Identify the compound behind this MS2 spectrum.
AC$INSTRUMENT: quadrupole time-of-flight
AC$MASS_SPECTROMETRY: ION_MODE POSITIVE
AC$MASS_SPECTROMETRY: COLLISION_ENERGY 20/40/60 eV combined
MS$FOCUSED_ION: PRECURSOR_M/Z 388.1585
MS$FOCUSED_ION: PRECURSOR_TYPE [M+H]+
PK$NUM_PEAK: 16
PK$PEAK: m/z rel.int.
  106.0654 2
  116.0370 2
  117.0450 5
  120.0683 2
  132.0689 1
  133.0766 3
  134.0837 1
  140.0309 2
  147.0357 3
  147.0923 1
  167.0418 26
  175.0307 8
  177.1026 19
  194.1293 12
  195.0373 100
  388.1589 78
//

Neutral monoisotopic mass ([M+H]+): 388.1585 - 1.0073 = 387.1512 Da
formula_candidates=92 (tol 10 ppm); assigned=C19H19F2N5O2; error=+1.4 ppm; rdbe=12
Formulas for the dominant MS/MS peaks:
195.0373 C9H5F2N2O+, loss of C10H15N3O
194.1293 C10H16N3O+, loss of C9H4F2N2O
177.1026 C10H13N2O+, loss of C9H7F2N3O
175.0307 C9H4FN2O+, loss of C10H16FN3O
167.0418 C8H5F2N2+, loss of C11H15N3O2
147.0357 C8H4FN2+, loss of C11H16FN3O2
117.0450 C7H5N2+, loss of C12H15F2N3O2
Q: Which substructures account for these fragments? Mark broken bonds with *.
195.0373 *C(=O)c1ccc2[nH]c(C(F)F)nc2c1
194.1293 *NCc1cccc(N2CCOCC2)n1
177.1026 *Cc1cccc(N2CCOCC2)n1
167.0418 *c1ccc2[nH]c(C(F)F)nc2c1
On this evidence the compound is 2-(difluoromethyl)-N-{[6-(morpholin-4-yl)pyridin-2-yl]methyl}-1H-1,3-benzodiazole-5-carboxamide (C19H19F2N5O2), SMILES O=C(NCc1cccc(N2CCOCC2)n1)c1ccc2[nH]c(C(F)F)nc2c1.
